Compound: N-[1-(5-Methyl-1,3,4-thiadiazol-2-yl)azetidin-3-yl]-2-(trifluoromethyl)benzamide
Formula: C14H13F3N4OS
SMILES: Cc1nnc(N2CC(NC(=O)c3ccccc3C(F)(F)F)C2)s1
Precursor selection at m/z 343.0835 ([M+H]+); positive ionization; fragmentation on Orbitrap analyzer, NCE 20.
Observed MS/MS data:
154.0431:13[C6H8N3S+] 173.0210:4[C8H4F3O+] 343.0832:100[C14H14F3N4OS+]
